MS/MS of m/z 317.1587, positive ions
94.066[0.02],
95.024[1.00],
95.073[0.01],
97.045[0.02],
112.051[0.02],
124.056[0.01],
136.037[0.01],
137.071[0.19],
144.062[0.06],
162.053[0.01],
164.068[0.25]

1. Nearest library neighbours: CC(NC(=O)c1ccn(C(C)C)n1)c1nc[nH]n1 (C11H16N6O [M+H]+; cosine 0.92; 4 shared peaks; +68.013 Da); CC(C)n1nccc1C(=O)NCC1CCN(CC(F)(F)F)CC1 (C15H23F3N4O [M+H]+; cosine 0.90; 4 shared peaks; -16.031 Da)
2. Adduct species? [M+H]+
3. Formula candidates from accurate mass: C9H25N4O6P (+0.8 ppm), C14H19F3N4O (+1.0 ppm), C10H26FN4O2PS (+5.1 ppm); 40 CHNOPSFCl formulas within 10 ppm
4. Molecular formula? C14H19F3N4O
5. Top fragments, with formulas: 164.068 C7H9F3N+, 144.062 C7H8F2N+, 137.071 C7H9N2O+, 95.024 C4H3N2O+
6. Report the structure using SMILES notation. CC(C)n1nccc1C(=O)NCC12CNCC1(C(F)(F)F)C2
7. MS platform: Bruker timsTOF Pro 2
8. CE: 40 eV
9. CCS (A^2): 170.9
